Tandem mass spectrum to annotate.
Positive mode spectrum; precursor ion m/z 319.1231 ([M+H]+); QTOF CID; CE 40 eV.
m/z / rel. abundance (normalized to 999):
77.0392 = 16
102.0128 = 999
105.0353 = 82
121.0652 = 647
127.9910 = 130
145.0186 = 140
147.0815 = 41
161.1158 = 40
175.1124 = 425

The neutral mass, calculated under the [M+H]+ assumption, is 319.1231 - 1.0073 = 318.1158 Da.
Taking C15H18N4O2S from the 59 candidates at 10 ppm (+2.4 ppm error, RDBE 9).
Here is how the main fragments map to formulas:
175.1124 C12H15O+, loss of C3H4N4OS
147.0815 C10H11O+, loss of C5H8N4OS
145.0186 C3H5N4OS+, loss of C12H14O
127.9910 C3H2N3OS+, loss of C12H17NO
121.0652 C8H9O+, loss of C7H10N4OS
102.0128 C2H4N3S+, loss of C13H15NO2
Substructure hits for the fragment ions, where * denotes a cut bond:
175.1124 *C1(c2ccc(OC)cc2)CCCC1
145.0186 *NC(=O)Nc1nncs1
127.9910 *C(=O)Nc1nncs1
102.0128 *Nc1nncs1
Here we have 3-[1-(4-methoxyphenyl)cyclopentyl]-1-(1,3,4-thiadiazol-2-yl)urea, C15H18N4O2S, whose SMILES is COc1ccc(C2(NC(=O)Nc3nncs3)CCCC2)cc1.
